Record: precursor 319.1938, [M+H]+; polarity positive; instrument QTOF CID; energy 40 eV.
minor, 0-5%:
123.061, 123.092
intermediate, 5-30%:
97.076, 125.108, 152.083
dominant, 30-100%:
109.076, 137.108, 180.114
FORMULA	C17H23FN4O
SMILES	CCn1nc(C)c(CNC(=O)NC(C)c2ccc(F)cc2)c1C
